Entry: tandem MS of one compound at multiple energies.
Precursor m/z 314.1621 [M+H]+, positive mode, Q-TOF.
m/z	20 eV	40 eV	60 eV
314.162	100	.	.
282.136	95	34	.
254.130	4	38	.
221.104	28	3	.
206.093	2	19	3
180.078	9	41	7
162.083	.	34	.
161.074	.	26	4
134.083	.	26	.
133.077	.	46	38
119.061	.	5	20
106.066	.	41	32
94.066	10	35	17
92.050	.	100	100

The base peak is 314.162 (C16H20N5O2+) when the collision energy is low and 92.050 (C6H6N+) when it is high.
fragments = 282.136 C15H16N5O+, 221.104 C10H13N4O2+, 206.093 C10H12N3O2+, 180.078 C8H10N3O2+, 134.083 C8H10N2+, 133.077 C8H9N2+, 119.061 C7H7N2+, 106.066 C7H8N+
formula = C16H19N5O2
smiles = n1cccc(CN2CCN(c3ccc(C(=O)OC)nn3)CC2)c1
name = methyl 6-{4-[(pyridin-3-yl)methyl]piperazin-1-yl}pyridazine-3-carboxylate
